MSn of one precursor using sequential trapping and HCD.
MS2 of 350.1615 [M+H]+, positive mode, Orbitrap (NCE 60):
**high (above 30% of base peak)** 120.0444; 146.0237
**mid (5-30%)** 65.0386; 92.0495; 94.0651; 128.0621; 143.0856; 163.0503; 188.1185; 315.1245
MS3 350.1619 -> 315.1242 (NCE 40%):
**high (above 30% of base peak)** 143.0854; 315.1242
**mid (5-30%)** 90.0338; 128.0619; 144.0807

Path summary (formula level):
C19H20N5O2+ -(H5NO)-> C19H15N4O+
Formula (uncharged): C19H19N5O2
Give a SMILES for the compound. c1(C(=O)Nc2cc(-c3cc(C)cc(C)c3)[nH]n2)ccc(NC(N)=O)cc1
